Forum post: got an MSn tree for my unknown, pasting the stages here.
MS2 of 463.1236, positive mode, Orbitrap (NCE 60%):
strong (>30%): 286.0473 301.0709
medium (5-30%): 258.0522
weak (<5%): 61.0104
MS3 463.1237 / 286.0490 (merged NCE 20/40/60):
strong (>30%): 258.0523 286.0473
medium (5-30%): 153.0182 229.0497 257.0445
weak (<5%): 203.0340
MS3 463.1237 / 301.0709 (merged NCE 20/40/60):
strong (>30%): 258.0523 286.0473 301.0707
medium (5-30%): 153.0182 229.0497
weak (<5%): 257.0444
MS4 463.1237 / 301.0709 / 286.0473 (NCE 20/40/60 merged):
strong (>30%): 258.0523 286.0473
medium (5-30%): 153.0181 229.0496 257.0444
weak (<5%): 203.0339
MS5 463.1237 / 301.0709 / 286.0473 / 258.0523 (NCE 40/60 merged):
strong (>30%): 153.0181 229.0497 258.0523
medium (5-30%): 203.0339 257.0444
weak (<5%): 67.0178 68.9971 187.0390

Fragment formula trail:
C22H23O11+, minus C7H13O5 gives C15H10O6+
C22H23O11+, minus C6H10O5 gives C16H13O6+, minus CH3 gives C15H10O6+, minus CO gives C14H10O5+
Adduct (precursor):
[M+H]+
Top-ranked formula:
C22H22O11
Which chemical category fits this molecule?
Phenylpropanoids and polyketides > Flavonoids
Resolved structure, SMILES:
COc1ccc(-c2cc(=O)c3c(O)cc(OC4OC(CO)C(O)C(O)C4O)cc3o2)cc1O
Natural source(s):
Ferulopsis hystrix, Galium verum, Galium mollugo, Galium album
